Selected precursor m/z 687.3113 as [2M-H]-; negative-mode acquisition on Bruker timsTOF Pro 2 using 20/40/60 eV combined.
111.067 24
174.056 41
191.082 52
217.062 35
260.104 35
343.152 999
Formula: C16H20N6O3
Fragments: 343.152 C16H19N6O3-, 260.104 C13H14N3O3-, 217.062 C11H9N2O3-, 191.082 C10H11N2O2-, 174.056 C10H8NO2-
Smiles: CC(NC(=O)NC(C)c1nncn1C)c1ccc2c(c1)NC(=O)CO2
